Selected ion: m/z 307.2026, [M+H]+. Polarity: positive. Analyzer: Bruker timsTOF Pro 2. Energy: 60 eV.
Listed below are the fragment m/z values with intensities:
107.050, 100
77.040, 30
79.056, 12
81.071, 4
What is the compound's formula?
C17H26N2O3
What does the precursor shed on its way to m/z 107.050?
C10H20N2O2
Identify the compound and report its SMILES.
CN(C)C(=O)CN(Cc1cccc(O)c1)C1CCC(O)CC1
Best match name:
2-{[(3-hydroxyphenyl)methyl][(1r,4r)-4-hydroxycyclohexyl]amino}-N,N-dimethylacetamide
